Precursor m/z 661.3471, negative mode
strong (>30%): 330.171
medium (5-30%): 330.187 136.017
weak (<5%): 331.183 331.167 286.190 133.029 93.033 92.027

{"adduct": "[2M-H]-", "neutral_mass": "331.1784", "formula": "C19H25NO4", "fragments": "330.171 C19H24NO4-, 136.017 C7H4O3-, 93.033 C6H5O-", "rdbe": "8", "smiles": "CC1(C)CC2CC(C)(CN2C(=O)COC(=O)c2ccc(O)cc2)C1", "name": "2-oxo-2-{1,3,3-trimethyl-6-azabicyclo[3.2.1]octan-6-yl}ethyl 4-hydroxybenzoate", "instrument": "Bruker timsTOF Pro 2", "collision_energy": "60 eV"}
